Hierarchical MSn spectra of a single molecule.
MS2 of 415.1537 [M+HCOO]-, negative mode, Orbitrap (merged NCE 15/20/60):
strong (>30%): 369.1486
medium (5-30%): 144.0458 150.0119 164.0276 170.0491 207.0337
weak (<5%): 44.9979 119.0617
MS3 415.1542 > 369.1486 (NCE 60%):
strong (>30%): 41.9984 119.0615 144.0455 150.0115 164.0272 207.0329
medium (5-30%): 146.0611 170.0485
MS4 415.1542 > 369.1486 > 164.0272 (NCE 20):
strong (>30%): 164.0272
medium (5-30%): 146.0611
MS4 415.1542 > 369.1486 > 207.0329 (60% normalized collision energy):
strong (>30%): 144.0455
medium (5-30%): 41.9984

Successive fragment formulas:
C21H24ClN4O3- -(CH2O2)-> C20H22ClN4O- -(C11H15N3O)-> C9H7ClN-
C21H24ClN4O3- -(CH2O2)-> C20H22ClN4O- -(C10H14N2)-> C10H8ClN2O-
- Elemental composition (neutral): C20H23ClN4O
- Best-matching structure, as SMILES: CC(C)n1cc2c(n1)C(NC(=O)Cc1c[nH]c3cccc(Cl)c13)CCC2
- Compound: 2-(4-chloro-1H-indol-3-yl)-N-[2-(propan-2-yl)-4,5,6,7-tetrahydro-2H-indazol-7-yl]acetamide
